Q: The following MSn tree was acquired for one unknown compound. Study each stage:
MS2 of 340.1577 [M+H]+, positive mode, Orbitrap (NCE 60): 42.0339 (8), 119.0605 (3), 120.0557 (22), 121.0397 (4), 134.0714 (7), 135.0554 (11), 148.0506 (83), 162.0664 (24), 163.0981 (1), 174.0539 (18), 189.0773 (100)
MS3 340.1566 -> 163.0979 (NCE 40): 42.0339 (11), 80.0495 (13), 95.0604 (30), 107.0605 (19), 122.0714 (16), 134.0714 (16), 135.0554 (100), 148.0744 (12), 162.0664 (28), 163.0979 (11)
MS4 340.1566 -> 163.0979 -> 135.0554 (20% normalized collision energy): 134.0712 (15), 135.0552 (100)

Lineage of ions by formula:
C18H19FN5O+ -(C10H8FNO)-> C8H11N4+
1. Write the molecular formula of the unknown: C18H18FN5O
2. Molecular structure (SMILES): Cn1cc(-c2nn(C)cc2C(=O)Nc2ccc(F)c(C3CC3)c2)cn1
